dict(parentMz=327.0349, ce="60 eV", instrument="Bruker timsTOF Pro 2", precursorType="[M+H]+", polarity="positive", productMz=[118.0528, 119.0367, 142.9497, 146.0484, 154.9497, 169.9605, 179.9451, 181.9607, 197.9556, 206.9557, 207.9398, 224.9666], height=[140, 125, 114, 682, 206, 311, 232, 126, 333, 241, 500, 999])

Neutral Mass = 326.0266
Precursor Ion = C13H16BrN2O3+
Fragments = 224.9666 C8H6BrN2O+; 207.9398 C8H3BrNO+; 206.9557 C8H4BrN2+; 146.0484 C8H6N2O+; 118.0528 C7H6N2+
Formula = C13H15BrN2O3
Rdbe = 7
Groups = alcohol; benzene ring; pyrimidine; aryl bromide
Smiles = CCOCC(O)Cn1cnc2cc(Br)ccc2c1=O
